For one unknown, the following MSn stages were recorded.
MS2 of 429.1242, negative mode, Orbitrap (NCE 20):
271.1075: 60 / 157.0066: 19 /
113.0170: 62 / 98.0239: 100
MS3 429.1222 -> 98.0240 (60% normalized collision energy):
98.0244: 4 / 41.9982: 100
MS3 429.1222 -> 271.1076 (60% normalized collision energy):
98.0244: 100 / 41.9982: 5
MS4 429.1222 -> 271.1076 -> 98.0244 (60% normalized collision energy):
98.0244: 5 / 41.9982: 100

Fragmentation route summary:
C20H21N4O5S- -(C16H17N3O3S)-> C4H4NO2-
Precursor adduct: [M-H]-
Formula: C20H22N4O5S
Structural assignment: COc1ccc2[nH]cc(CCNC(=O)c3sc(NC(=O)CCC(=O)O)nc3C)c2c1
Identify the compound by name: EiM08-26631
